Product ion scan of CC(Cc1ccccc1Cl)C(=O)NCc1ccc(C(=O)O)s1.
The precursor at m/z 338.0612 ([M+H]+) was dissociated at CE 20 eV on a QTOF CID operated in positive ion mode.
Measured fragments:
High: 141.001 [C6H5O2S+],153.047 [C9H10Cl+],181.042 [C10H10ClO+] | Mid: 125.015 [C7H6Cl+],338.061 [C16H17ClNO3S+],182.074 [C10H13ClN+],210.069 [C11H13ClNO+]
CCS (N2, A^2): 175.3
